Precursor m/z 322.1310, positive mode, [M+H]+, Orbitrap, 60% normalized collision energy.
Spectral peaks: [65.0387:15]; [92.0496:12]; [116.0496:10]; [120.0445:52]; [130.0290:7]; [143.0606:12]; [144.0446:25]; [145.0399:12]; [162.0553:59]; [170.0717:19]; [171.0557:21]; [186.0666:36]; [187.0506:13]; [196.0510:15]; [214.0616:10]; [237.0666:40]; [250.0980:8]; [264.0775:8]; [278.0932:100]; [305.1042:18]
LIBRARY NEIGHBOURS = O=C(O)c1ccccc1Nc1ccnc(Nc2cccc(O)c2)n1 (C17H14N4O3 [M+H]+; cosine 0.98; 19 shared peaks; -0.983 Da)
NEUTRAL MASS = 321.1226
FORMULA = C17H15N5O2
FRAGMENTS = 186.0666 C10H8N3O+; 171.0557 C10H7N2O+; 120.0445 C7H6NO+
CLASS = Benzenoids > Benzene and substituted derivatives > Benzoic acids and derivatives
SMILES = NC(=O)c1ccccc1Nc1ccnc(Nc2cccc(O)c2)n1
